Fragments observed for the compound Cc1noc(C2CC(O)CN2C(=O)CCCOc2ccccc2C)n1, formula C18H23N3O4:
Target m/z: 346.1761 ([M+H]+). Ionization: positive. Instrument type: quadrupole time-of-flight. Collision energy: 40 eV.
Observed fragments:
83.0247 13 C3H3N2O+
86.0607 34 C4H8NO+
91.0549 7 C7H7+
121.0655 30 C8H9O+
125.0712 35 C6H9N2O+
131.0862 18 C10H11+
133.0659 4 C9H9O+
135.0813 5 C9H11O+
136.0760 22 C8H10NO+
141.0698 6
144.0575 4 C8H6N3+
154.0867 100 C8H12NO2+
159.0813 25 C11H11O+
177.0917 9 C11H13O2+
210.1245 4 C10H16N3O2+
238.1194 62 C11H16N3O3+
